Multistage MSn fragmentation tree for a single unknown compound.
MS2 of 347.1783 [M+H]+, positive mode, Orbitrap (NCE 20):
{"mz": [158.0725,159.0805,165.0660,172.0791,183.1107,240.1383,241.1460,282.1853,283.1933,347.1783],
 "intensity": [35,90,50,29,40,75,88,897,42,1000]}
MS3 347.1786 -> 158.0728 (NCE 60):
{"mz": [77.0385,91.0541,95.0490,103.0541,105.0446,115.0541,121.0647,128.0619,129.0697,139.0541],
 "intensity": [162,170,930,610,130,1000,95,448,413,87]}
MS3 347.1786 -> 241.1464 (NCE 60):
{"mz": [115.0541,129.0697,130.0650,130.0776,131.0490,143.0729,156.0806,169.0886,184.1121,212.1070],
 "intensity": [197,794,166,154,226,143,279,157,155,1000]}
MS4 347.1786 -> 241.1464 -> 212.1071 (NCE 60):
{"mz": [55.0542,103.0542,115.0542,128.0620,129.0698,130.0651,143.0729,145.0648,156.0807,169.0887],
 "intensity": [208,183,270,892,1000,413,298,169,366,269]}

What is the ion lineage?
C19H27N2O2S+ -(C8H17N2OS)-> C11H10O+
C19H27N2O2S+ -(C3H8NOS)-> C16H19NO+ -(C2H5)-> C14H14NO+
{"formula": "C19H26N2O2S", "smiles": "N=S1(=O)CCCC2(CCCN2C(=O)c2cccc(C3CCC3)c2)C1"}
